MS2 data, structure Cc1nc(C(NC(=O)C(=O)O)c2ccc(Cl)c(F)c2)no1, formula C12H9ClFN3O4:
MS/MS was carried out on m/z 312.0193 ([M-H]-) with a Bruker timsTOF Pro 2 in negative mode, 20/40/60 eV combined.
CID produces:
strong (>30%): 83.025 [C3H3N2O-]
medium (5-30%): 226.019 [C9H6ClFN3O-] 208.993 [C9H3ClFN2O-] 183.013 [C8H5ClFN2-]
weak (<5%): 240.035 [C10H8ClFN3O-] 312.021 [C12H8ClFN3O4-] 183.999 [C8H4ClFNO-]
CCS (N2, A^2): 237.0
